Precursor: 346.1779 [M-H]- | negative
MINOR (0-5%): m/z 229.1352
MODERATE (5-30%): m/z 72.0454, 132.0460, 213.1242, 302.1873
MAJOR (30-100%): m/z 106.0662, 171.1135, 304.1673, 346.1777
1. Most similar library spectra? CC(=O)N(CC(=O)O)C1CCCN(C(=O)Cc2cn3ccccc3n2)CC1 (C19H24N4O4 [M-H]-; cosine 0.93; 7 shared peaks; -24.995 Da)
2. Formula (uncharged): C18H25N3O4
3. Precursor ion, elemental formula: C18H24N3O4-
4. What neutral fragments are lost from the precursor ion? C2H2O (ketene) to 304.1673; CO2 (carbon dioxide) to 302.1873
5. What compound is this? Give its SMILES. O=C(O)CN(C(C)=O)C1CCCN(C(=O)Cc2ccc(C)nc2)CC1
6. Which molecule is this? 2-(N-{1-[2-(6-methylpyridin-3-yl)acetyl]azepan-4-yl}acetamido)acetic acid
7. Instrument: Bruker timsTOF Pro 2
8. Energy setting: stepped 20/40/60 eV
9. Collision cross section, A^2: 181.2
